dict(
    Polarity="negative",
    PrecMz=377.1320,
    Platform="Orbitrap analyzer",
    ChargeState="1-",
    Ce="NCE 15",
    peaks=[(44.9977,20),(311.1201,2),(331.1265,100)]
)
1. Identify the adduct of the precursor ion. [M+HCOO]-
2. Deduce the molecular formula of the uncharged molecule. C18H18F2N2O2
3. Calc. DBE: 10
4. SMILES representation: O=C(NCCc1cccc(F)c1F)c1cc(=O)[nH]c2c1CCCC2
